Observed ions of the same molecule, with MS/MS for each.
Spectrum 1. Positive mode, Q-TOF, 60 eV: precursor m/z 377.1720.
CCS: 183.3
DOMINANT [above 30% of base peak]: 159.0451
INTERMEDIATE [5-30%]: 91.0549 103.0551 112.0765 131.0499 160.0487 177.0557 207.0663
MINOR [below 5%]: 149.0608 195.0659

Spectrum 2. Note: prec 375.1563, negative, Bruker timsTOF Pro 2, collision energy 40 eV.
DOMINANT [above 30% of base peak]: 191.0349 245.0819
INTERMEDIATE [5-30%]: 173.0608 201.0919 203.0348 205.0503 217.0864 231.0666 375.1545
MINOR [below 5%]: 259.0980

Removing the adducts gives 376.1647 from 377.1720 as [M+H]+; 376.1636 from 375.1563 as [M-H]-.
formula: C19H24N2O6
fragments: from the [M+H]+ precursor, 207.0663 C11H11O4+, 159.0451 C10H7O2+, 131.0499 C9H7O+, 103.0551 C8H7+, 91.0549 C7H7+
smiles: COc1c(C)c2c(c(O)c1CC=C(C)CCC(=O)NCC(N)=O)C(=O)OC2
